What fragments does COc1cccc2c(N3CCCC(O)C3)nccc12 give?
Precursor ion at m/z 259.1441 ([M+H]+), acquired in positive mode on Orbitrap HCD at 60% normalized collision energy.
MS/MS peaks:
'226.110','0.094'
'213.102','0.815'
'210.115','0.104'
'209.107','0.121'
'198.115','0.084'
'198.079','1.000'
'197.071','0.166'
'187.087','0.110'
'182.084','0.097'
'181.076','0.099'
'170.084','0.153'
'169.076','0.149'
'156.068','0.104'
'145.052','0.148'
'130.065','0.318'
'103.054','0.258'
